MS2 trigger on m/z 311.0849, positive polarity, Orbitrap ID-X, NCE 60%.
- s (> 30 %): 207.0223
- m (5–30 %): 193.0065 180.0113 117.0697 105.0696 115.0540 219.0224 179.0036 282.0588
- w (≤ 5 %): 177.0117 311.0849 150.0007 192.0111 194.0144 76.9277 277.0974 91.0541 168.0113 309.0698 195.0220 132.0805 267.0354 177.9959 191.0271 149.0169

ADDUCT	[M+H]+
FORMULA	C17H14N2O2S
SMILES	c1ccc2c(c1)CCN(c1nc3cc4c(cc3s1)OCO4)C2
